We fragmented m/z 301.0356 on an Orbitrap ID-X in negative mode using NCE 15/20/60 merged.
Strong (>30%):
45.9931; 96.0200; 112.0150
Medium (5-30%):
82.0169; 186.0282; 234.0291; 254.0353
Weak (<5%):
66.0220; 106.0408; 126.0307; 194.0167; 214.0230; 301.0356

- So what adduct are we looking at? [M-H]-
- MolecularFormula: C8H7F5N4O3
- Peak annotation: 234.0291 C8H4F4N3O-, 112.0150 C3H2N3O2-, 96.0200 C3H2N3O-, 82.0169 C3H2N2O-, 45.9931 NO2-
- What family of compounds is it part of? Allyl-type 1,3-dipolar organic compounds / Organic nitro compounds
- Predicted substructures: amide, nitro, imidazole, trifluoromethyl
- Identity: EF-5
- What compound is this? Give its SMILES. O=C(Cn1ccnc1[N+](=O)[O-])NCC(F)(F)C(F)(F)F
